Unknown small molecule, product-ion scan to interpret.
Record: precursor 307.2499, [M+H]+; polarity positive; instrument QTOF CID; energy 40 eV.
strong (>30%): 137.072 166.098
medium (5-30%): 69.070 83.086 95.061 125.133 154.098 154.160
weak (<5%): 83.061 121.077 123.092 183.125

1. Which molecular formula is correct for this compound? C17H30N4O
2. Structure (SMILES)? CC1CC(C)(C)CCC1NCC(Cc1cnn(C)c1)C(N)=O
